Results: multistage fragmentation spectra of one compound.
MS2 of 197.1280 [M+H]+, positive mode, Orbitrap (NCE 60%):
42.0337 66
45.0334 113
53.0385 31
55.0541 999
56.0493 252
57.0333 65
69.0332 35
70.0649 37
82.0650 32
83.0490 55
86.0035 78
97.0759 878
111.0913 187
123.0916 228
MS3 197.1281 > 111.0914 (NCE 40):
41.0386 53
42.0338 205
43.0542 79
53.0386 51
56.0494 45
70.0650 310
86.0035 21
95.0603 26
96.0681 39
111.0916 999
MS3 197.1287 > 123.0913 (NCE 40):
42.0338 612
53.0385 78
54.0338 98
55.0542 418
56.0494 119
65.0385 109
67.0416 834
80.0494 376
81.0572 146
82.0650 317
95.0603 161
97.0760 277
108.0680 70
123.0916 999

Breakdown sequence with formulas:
C10H17N2O2+ -(C4H6O2)-> C6H11N2+
C10H17N2O2+ -(C3H6O2)-> C7H11N2+
{"formula": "C10H16N2O2", "smiles": "C(=O)(O)C(C)C(C)n1nc(C)cc1C"}
